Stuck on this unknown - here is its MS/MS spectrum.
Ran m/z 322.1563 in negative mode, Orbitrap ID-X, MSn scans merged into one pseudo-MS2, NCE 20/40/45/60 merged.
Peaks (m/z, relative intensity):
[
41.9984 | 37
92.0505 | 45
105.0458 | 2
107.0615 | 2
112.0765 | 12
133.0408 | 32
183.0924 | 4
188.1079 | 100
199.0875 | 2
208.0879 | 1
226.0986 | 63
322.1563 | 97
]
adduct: [M-H]-
formula: C19H21N3O2
smiles: Cc1ccnc(NC(=O)c2cccc(NC(=O)C3CCCC3)c2)c1
name: 3-[(cyclopentylcarbonyl)amino]-N-(4-methyl-2-pyridinyl)benzamide
